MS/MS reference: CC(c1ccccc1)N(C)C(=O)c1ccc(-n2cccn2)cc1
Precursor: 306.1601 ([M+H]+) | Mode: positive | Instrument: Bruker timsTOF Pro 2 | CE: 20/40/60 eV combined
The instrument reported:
    105.070,1000 <C8H9+>
    202.098,985 <C11H12N3O+>
    171.056,419 <C10H7N2O+>
    145.076,201 <C9H9N2+>
    77.038,167 <C6H5+>
    79.054,138 <C6H7+>
    103.054,118 <C8H7+>
    143.061,114 <C9H7N2+>
    116.050,95 <C8H6N+>
    118.065,49 <C8H8N+>
    142.053,36 <C9H6N2+>
    91.054,26 <C7H7+>
    89.039,21 <C7H5+>
    306.160,20 <C19H20N3O+>
